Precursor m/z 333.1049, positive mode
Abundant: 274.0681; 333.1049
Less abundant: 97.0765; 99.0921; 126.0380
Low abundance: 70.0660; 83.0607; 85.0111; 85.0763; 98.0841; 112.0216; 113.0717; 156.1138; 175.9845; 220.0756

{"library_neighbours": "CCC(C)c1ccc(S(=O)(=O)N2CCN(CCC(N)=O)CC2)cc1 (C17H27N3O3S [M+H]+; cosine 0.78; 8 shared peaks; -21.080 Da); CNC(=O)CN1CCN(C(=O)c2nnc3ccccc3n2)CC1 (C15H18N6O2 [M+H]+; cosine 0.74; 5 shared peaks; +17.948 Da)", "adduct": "[M+H]+", "neutral_mass": "332.0977", "candidate_formulas": "C12H20N4O3S2 (-0.2 ppm), C18H18FO3P (-0.4 ppm), C12H26ClO4PS (-0.5 ppm), C14H21ClF4S (-3.7 ppm), C13H21N2O4PS (+5.0 ppm); 82 CHNOPSFCl formulas within 10 ppm", "formula": "C12H20N4O3S2", "groups": "amide, tertiary amine, sulfonamide, piperazine, thiazole", "smiles": "Cc1nc(C)sc1S(=O)(=O)N1CCN(CC(=O)NC)CC1", "name": "2-{4-[(2,4-dimethyl-1,3-thiazol-5-yl)sulfonyl]piperazin-1-yl}-N-methylacetamide", "instrument": "Bruker timsTOF Pro 2", "collision_energy": "20/40/60 eV combined", "ccs": "178.4"}
